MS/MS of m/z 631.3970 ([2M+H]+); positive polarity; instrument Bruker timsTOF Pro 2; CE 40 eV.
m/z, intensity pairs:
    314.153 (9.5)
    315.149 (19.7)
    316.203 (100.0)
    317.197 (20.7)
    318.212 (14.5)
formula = C18H25N3O2
